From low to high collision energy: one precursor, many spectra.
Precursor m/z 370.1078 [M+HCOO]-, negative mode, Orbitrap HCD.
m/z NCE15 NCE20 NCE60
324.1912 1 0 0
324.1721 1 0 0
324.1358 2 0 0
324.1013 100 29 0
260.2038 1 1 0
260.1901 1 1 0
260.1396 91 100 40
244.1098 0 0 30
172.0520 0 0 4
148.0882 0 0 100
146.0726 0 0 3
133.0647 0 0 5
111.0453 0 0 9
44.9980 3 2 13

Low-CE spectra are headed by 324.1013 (C14H18N3O4S-); high-CE spectra are headed by 148.0882 (C8H10N3-).
formula: C14H19N3O4S
smiles: CN1c2ccc(NC(=O)C3CCOCC3)cc2N(C)S1(=O)=O
